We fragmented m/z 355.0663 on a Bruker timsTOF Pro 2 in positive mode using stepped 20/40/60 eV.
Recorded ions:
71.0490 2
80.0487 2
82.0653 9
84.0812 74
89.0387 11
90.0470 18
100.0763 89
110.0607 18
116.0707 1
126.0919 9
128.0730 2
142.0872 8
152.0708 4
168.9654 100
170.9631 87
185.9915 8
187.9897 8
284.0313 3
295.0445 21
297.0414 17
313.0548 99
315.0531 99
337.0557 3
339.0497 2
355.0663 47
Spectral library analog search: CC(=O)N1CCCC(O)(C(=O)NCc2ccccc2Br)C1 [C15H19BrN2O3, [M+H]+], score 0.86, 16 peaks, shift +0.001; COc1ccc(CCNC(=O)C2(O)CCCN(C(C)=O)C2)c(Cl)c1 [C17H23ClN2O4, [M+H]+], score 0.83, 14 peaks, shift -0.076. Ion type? [M+H]+. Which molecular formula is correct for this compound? C15H19BrN2O3. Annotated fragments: 313.0548 C13H18BrN2O2+, 295.0445 C13H16BrN2O+, 168.9654 C7H6Br+, 110.0607 C6H8NO+, 100.0763 C5H10NO+, 90.0470 C7H6+, 89.0387 C7H5+, 84.0812 C5H10N+. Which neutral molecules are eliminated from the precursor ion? C2H2O (ketene) to 313.0548. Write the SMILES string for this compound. CC(=O)N1CCCC(O)(C(=O)NCc2cccc(Br)c2)C1.
